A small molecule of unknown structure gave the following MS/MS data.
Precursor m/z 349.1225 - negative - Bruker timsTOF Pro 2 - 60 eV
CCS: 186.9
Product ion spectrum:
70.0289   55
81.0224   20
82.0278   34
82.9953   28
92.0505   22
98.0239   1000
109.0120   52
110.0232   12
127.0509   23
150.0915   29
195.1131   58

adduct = [M-H]-
formula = C17H22N2O4S
smiles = O=C(O)CC(NC(=O)C1CC(=O)N(C2CCCC2)C1)c1cccs1
